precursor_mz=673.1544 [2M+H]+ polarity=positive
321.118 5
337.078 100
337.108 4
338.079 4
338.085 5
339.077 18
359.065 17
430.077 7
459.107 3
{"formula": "C16H14F2N2O2S", "instrument": "Bruker timsTOF Pro 2", "collision_energy": "20 eV", "ccs": "240.0"}
